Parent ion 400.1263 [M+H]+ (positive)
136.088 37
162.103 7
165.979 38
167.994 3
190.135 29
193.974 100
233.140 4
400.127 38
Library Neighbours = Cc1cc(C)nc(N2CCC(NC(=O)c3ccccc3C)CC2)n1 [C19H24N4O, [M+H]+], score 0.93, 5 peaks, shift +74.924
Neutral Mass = 399.1188
Formula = C19H21N5OS2
Fragments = 233.140 C12H17N4O+, 193.974 C8H4NOS2+, 190.135 C11H16N3+, 165.979 C7H4NS2+, 162.103 C9H12N3+, 136.088 C7H10N3+
Smiles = CCc1cc(N2CCC(NC(=O)c3cnc(-c4ccsc4)s3)CC2)ncn1
Instrument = Bruker timsTOF Pro 2
Collision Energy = 40 eV
Ccs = 206.3
